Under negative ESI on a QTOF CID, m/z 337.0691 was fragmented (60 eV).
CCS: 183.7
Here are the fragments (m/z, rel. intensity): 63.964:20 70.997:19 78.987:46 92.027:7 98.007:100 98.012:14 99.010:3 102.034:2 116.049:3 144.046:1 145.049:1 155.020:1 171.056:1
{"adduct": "[M-H]-", "formula": "C15H18N2O3S2", "name": "3-methanesulfonyl-N-[2-(4-methyl-1,3-thiazol-2-yl)propan-2-yl]benzamide", "smiles": "c1ccc(S(C)(=O)=O)cc1C(=O)NC(C)(C)c1nc(C)cs1"}
